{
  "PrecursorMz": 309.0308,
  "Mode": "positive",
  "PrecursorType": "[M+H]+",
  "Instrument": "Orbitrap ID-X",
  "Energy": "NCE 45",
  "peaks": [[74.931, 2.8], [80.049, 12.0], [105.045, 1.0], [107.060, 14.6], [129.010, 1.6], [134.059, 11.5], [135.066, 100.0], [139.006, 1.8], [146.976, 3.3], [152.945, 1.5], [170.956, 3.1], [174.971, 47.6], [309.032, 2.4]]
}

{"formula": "C13H10Cl2N4O", "smiles": "c1(Cl)cc(Cl)cc(CNc2ccc3n[nH]nc3c2)c1O"}
